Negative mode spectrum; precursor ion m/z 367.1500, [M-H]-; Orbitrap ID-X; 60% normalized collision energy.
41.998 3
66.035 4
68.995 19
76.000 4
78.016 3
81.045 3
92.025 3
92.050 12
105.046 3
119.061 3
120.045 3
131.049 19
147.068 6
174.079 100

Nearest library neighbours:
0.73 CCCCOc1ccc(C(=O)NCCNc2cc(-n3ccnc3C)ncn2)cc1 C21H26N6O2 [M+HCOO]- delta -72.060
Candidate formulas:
C16H19F3N6O (+0.1 ppm), C20H29ClO2S (-1.1 ppm), C17H27ClF2O4 (+1.9 ppm), C15H23F3N2O5 (+3.7 ppm); 41 CHNOPSFCl formulas within 5 ppm
What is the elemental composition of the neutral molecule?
C16H19F3N6O
Which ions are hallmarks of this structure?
41.998 = cyanate
Substructures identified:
amide; piperidine; pyrazole; trifluoromethyl
Structure, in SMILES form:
Cn1nccc1-c1ccc(N2CCC(C(=O)NCC(F)(F)F)CC2)nn1
